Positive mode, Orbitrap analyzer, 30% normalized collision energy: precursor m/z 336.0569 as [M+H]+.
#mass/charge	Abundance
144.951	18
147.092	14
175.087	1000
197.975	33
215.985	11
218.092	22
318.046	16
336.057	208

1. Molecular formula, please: C15H14ClN3O2S
2. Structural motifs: amide, furan, thiophene, imidazole, aryl chloride
3. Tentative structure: Cn1cc(-c2ccco2)nc1CCNC(=O)c1ccc(Cl)s1
